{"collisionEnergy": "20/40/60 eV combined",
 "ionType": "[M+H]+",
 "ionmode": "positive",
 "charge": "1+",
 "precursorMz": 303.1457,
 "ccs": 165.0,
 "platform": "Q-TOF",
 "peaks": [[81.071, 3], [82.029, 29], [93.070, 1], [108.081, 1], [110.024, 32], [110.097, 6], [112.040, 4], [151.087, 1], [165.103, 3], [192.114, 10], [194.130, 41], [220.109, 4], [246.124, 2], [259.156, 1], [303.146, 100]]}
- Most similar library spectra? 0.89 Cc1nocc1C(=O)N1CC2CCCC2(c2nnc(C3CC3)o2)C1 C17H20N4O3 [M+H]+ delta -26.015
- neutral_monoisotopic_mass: 302.1379
- Possible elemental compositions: C15H18N4O3 (+1.8 ppm), C11H22F3N2O2P (+4.4 ppm), C9H19N8O2P (+5.2 ppm); 33 CHNOPSFCl formulas within 10 ppm
- Anyone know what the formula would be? C15H18N4O3
- Main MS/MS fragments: 194.130 C10H16N3O+, 110.024 C5H4NO2+, 82.029 C4H4NO+
- Substance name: 5-[(3aR,6aR)-2-(3-methyl-1,2-oxazole-4-carbonyl)-octahydrocyclopenta[c]pyrrol-3a-yl]-3-methyl-1,2,4-oxadiazole
- Annotated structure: O=C(c1conc1C)N1CC2CCCC2(c2nc(C)no2)C1
